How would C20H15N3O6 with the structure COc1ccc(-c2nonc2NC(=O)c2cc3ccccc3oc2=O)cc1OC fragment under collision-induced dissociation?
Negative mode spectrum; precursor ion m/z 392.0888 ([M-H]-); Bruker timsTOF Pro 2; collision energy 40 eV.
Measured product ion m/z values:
  m/z (Th)  INTENSITY assignment
   89.0417         23      C7H5-
  101.0394         43      C8H5-
  117.0345        999     C8H5O-
  129.0345        423     C9H5O-
  142.0303         21    C9H4NO-
  145.0295        519    C9H5O2-
  145.0411        348   C8H5N2O-
  156.0333        183   C9H4N2O-
  157.0299        156   C10H5O2-
  199.0270        120
  213.0313        332
  229.0262        153 C11H5N2O4-
CCS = 193.6
